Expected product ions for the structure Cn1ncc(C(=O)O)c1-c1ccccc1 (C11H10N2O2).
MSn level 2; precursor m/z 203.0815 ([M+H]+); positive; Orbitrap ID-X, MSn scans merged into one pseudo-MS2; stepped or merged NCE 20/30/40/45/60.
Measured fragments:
42.0338 [6] 51.0229 [6] 63.0228 [24] 65.0385 [12] 77.0385 [5] 89.0385 [54] 90.0463 [33] 91.0541 [35] 95.0491 [9] 115.0542 [12] 116.0494 [25] 117.0572 [65] 118.0650 [26] 132.0808 [7] 159.0916 [58] 203.0816 [100]
